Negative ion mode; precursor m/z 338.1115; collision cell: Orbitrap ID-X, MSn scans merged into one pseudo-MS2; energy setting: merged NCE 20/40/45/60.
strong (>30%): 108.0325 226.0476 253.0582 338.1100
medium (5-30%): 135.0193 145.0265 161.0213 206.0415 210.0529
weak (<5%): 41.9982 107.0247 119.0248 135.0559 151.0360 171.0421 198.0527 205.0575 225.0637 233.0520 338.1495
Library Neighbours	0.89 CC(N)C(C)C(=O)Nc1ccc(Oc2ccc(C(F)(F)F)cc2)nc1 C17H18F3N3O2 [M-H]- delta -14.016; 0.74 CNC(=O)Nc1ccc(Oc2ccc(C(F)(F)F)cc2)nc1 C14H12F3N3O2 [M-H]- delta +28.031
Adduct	[M-H]-
Formula	C16H16F3N3O2
Fragments	225.0637 C11H8F3N2-, 210.0529 C11H7F3N-, 145.0265 C7H4F3-, 135.0559 C7H7N2O-, 135.0193 C6H3N2O2-, 108.0325 C5H4N2O-
Groups	amide, primary amine, benzene ring, pyridine, trifluoromethyl
Smiles	CC(N)CC(=O)Nc1ccc(Oc2ccc(C(F)(F)F)cc2)nc1
